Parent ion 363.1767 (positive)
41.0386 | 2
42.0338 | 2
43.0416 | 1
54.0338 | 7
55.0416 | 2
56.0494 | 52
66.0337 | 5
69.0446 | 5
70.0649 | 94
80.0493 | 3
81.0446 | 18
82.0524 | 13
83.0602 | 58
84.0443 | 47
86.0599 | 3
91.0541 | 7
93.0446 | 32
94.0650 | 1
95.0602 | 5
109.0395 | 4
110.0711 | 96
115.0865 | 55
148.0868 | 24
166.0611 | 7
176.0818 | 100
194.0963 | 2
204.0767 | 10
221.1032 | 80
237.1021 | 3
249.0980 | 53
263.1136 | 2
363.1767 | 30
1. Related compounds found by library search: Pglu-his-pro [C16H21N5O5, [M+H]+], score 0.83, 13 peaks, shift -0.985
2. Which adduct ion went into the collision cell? [M+H]+
3. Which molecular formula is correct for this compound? C16H22N6O4
4. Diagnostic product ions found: 110.0711 = histidine immonium; 70.0649 = pyrrolinium (proline/pyrrolidine immonium)
5. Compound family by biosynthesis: Amino acids and Peptides > Small peptides > Tripeptides
6. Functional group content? amide; lactam; pyrrolidine; imidazole
7. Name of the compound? protirelin
8. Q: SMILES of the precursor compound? NC(=O)C1CCCN1C(=O)C(Cc1cnc[nH]1)NC(=O)C1CCC(=O)N1
9. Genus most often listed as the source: Homo
10. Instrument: Orbitrap ID-X, MSn scans merged into one pseudo-MS2
11. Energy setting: stepped or merged NCE 20/30/40/60
